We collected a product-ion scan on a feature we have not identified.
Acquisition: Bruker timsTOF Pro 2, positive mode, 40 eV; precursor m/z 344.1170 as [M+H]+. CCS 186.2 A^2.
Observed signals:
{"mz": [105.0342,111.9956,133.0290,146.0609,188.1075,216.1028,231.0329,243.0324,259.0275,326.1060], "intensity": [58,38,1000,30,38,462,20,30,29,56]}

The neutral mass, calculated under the [M+H]+ assumption, is 344.1170 - 1.0073 = 343.1097 Da.
formula_candidates=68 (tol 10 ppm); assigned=C18H18ClN3O2; error=+2.8 ppm; rdbe=11
Identify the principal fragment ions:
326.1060 C18H17ClN3O+, loss of water (H2O)
216.1028 C13H14NO2+, loss of C5H5ClN2
133.0290 C8H5O2+, loss of C10H14ClN3
111.9956 C5H3ClN+, loss of C13H16N2O2
105.0342 C7H5O+, loss of C11H14ClN3O; benzoyl
Cleavage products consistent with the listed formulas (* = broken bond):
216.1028 *C(=O)c1cccc(C(=O)N2CCCCC2)c1
133.0290 *C(=O)c1cccc(C(*)=O)c1
111.9956 *c1ncccc1Cl
This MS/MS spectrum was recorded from O=C(Nc1ncccc1Cl)c1cccc(C(=O)N2CCCCC2)c1, which has the formula C18H18ClN3O2.
